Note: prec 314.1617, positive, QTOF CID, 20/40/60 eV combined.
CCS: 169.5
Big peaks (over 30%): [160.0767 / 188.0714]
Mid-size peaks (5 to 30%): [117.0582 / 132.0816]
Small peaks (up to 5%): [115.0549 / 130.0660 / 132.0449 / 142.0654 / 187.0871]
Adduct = [M+H]+
Formula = C16H19N5O2
Smiles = Cc1nnc(C(C)NC(=O)c2ccccc2N2CCCC2=O)[nH]1
